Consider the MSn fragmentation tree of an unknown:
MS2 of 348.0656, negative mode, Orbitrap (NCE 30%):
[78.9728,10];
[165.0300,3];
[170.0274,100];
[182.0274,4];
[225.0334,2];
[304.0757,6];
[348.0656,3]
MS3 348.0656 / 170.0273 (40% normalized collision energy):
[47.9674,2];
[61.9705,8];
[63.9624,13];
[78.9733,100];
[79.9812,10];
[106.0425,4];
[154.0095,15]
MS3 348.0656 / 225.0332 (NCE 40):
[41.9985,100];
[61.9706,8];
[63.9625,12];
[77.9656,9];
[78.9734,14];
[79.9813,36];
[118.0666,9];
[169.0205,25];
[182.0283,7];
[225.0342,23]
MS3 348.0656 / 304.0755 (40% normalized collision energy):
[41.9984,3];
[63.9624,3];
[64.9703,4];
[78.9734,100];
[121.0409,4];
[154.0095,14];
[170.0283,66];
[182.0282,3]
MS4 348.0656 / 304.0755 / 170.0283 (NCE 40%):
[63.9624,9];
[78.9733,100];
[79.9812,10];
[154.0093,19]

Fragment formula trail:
C15H14N3O5S-, minus C8H6N2O3 gives C7H8NO2S-
C15H14N3O5S-, minus C6H5NO2 gives C9H9N2O3S-
C15H14N3O5S-, minus CO2 gives C14H14N3O3S-, minus C7H6N2O gives C7H8NO2S-
1. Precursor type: [M-H]-
2. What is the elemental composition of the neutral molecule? C15H15N3O5S
3. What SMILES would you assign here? NS(=O)(=O)c1ccc(CCNC(=O)c2ccnc(C(=O)O)c2)cc1
